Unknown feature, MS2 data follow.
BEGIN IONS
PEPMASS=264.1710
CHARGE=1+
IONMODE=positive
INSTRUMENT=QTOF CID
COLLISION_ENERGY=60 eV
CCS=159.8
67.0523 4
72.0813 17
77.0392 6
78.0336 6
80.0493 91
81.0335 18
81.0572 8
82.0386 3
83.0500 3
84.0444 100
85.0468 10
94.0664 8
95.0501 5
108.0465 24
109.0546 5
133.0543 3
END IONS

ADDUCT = [M+H]+
FORMULA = C14H21N3O2
SMILES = O=C(NCC(c1ccco1)N1CCCC1)N1CCC1
